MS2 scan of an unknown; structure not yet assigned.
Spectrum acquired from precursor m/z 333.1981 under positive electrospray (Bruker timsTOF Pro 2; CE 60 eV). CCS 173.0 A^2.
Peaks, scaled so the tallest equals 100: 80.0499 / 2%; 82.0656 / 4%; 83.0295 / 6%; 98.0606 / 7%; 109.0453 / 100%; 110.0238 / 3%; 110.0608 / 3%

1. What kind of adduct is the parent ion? [M+H]+
2. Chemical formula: C19H25FN2O2
3. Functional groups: amide; benzene ring; aryl fluoride
4. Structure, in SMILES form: CC(CCc1cccc(F)c1)NC(=O)C1(C(=O)NC2CC2)CCC1
5. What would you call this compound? N1-cyclopropyl-N'1-[4-(3-fluorophenyl)butan-2-yl]cyclobutane-1,1-dicarboxamide
